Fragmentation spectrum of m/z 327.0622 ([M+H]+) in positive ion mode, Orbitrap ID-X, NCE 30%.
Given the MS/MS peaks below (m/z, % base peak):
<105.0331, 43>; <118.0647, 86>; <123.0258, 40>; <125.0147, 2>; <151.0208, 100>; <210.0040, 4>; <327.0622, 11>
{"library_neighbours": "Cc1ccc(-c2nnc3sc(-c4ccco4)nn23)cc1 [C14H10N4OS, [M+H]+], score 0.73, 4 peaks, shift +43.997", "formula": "C17H14N2OS2", "precursor_ion": "C17H15N2OS2+", "fragments": "151.0208 C8H7OS+; 123.0258 C7H7S+; 105.0331 C7H5O+", "groups": "ketone, thioether, benzene ring", "smiles": "Cc1ccccc1-c1nsc(SCC(=O)c2ccccc2)n1"}
